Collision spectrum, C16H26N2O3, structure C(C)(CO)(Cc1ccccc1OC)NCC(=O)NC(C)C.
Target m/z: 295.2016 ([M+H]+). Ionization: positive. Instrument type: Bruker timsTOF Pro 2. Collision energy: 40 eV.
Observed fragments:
91.0546:100 93.0704:15 109.0655:4 117.1025:24 121.0650:82 146.0731:3 161.0965:6
